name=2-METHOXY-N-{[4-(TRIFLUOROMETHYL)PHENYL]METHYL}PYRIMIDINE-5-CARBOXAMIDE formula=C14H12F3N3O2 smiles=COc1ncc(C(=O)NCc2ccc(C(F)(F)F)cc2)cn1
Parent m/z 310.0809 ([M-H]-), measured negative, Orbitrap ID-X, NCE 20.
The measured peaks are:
m/z          Abundance    ion
310.0800     1000         C14H11F3N3O2-
200.0320     312
95.0245      39           C4H3N2O-
170.0221     21
